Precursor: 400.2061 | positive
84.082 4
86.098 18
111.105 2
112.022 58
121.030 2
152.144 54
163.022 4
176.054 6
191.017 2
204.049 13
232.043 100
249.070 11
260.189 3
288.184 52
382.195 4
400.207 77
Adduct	[M+H]+
Neutral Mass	399.1980
Candidate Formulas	C22H29N3O2S (+1.9 ppm), C19H28ClF2N5 (-3.3 ppm), C19H27F2N3O4 (+4.7 ppm); 77 CHNOPSFCl formulas within 10 ppm
Formula	C22H29N3O2S
Fragments	232.043 C12H10NO2S+, 152.144 C10H18N+, 112.022 C5H6NS+
Smiles	Cc1nc(COc2cccc(C(=O)NC3CCC(N4CCCCC4)C3)c2)cs1
Instrument	Bruker timsTOF Pro 2
Collision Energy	40 eV
Ccs	202.5
